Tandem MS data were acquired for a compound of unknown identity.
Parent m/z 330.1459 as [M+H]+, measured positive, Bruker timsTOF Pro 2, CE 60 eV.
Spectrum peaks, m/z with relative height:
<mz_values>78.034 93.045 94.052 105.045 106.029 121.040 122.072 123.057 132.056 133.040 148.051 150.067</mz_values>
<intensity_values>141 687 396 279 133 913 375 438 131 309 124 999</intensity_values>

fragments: 150.067 C7H8N3O+, 123.057 C6H7N2O+, 121.040 C6H5N2O+, 94.052 C5H6N2+, 93.045 C5H5N2+
formula: C17H19N3O4
rdbe: 10
smiles: CC(C)Nc1ccc(C(=O)N2CCc3occc3C2C(=O)O)cn1
